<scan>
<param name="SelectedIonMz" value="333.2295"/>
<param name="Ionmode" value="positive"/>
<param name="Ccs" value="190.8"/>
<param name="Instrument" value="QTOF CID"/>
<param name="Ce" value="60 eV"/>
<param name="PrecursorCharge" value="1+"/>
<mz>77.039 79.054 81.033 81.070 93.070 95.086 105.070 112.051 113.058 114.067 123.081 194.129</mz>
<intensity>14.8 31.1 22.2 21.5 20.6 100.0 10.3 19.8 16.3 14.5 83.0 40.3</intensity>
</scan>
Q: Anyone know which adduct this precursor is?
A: [M+H]+
Q: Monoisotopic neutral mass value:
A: 332.2212
Q: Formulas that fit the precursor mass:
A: C18H28N4O2 (+3.0 ppm), C18H36OS2 (+4.4 ppm), C13H28F4N4O (+6.9 ppm); 14 CHNOPSFCl formulas within 10 ppm
Q: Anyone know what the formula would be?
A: C18H28N4O2
Q: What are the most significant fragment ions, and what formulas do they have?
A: 194.129 C10H16N3O+; 123.081 C8H11O+; 112.051 C4H6N3O+; 95.086 C7H11+; 93.070 C7H9+; 81.070 C6H9+; 81.033 C5H5O+; 79.054 C6H7+
Q: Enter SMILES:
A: Cn1c(CC2CCCCC2NC(=O)C=C2CCCCC2)n[nH]c1=O
